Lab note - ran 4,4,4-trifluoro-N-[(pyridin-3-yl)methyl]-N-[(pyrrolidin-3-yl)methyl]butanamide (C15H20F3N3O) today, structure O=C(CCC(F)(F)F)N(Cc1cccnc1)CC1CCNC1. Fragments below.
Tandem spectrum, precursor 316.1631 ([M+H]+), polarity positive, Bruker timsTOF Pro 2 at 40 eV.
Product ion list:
mz,intensity,formula
92.0504,100,
94.0661,67,
82.0664,23,C5H8N+
121.0768,18,
84.0815,12,C5H10N+
99.0929,8,C5H11N2+
192.1497,8,C11H18N3+
233.0903,6,C10H12F3N2O+
125.0214,5,C4H4F3O+
316.1656,4,C15H21F3N3O+
123.0920,3,C7H11N2+
223.1046,2,C12H13F2N2+
287.1359,2,C14H18F3N2O+
97.0260,2,C3H4F3+
